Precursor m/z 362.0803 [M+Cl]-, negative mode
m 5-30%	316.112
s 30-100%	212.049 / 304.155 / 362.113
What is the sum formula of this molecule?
C18H17NO5
What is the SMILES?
O=C(NCC1COc2ccccc2O1)C1COc2ccccc2O1
MS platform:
Orbitrap ID-X
Energy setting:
20% (normalized)
